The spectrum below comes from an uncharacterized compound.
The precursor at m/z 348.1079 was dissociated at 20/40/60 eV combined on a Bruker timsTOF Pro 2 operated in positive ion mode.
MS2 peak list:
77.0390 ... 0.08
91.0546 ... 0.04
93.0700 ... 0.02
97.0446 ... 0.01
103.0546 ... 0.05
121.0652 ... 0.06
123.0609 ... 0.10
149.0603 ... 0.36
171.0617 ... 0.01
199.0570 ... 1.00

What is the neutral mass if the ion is [M+H]+? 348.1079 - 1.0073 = 347.1006 Da.
formula_candidates=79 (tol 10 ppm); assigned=C15H19F2NO4S; error=+1.0 ppm; rdbe=6
Interpreting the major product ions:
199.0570 C10H9F2O2+, loss of C5H11NO2S
123.0609 C8H8F+, loss of C7H12FNO4S
121.0652 C8H9O+, loss of C7H11F2NO3S
103.0546 C8H7+, loss of C7H13F2NO4S
91.0546 C7H7+, loss of C8H13F2NO4S
77.0390 C6H5+, loss of C9H15F2NO4S; phenyl
Fragment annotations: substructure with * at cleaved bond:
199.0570 *C(=O)c1cc(C)c(OC(F)F)c(C)c1
121.0652 *Oc1c(C)cc(*)cc1C
103.0546 *c1cc(C)c(*)c(C)c1
Structure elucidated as Cc1cc(C(=O)N2CCS(=O)(=O)C(C)C2)cc(C)c1OC(F)F; its formula is C15H19F2NO4S.
